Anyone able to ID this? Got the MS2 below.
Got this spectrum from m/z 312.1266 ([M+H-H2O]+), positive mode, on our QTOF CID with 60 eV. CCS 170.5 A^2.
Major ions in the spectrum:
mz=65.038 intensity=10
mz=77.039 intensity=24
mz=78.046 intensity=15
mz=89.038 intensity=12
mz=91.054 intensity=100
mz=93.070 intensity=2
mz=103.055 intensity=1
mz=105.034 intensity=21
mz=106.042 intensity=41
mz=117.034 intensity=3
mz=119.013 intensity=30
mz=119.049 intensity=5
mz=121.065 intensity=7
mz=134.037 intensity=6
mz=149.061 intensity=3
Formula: C15H23NO5S
Smiles: COC(=O)c1cccc(S(=O)(=O)NC(C)(C)C(C)(C)O)c1C
